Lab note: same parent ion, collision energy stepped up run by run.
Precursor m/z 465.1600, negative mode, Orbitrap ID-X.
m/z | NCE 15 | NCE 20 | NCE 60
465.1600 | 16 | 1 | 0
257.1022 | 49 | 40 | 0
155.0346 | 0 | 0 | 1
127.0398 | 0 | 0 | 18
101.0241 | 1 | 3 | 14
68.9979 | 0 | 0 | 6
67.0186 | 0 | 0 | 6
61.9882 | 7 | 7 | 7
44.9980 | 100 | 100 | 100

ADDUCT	[M+HCOO]-
FRAGMENTS	257.1022 C12H17O6-, 127.0398 C6H7O3-, 101.0241 C4H5O3-, 44.9980 CHO2-
FORMULA	C18H28O11
SMILES	COC(=O)C1=COC(OC2OC(CO)C(O)C(O)C2O)C2C(C)OC(OC)CC12
REPORTED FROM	Cornus officinalis, Sarracenia purpurea, Sarracenia alata
